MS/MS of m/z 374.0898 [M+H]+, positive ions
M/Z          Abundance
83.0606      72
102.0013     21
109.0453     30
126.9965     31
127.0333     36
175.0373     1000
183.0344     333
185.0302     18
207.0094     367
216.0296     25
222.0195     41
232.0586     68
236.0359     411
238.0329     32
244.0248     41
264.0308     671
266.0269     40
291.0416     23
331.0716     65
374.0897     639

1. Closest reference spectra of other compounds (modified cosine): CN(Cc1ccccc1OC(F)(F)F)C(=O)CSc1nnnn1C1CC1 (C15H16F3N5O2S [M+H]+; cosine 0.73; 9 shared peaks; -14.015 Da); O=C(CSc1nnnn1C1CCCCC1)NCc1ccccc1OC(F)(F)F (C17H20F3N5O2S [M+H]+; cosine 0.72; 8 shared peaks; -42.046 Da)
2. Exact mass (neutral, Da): 373.0820
3. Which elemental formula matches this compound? C14H14F3N5O2S
4. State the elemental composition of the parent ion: C14H15F3N5O2S+
5. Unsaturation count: 9
6. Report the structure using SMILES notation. O=C(CSc1nnnn1C1CC1)NCc1ccccc1OC(F)(F)F
7. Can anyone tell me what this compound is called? 2-[(1-cyclopropyl-1H-1,2,3,4-tetrazol-5-yl)sulfanyl]-N-{[2-(trifluoromethoxy)phenyl]methyl}acetamide
8. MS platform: Bruker timsTOF Pro 2
9. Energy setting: 20 eV
10. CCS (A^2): 178.8
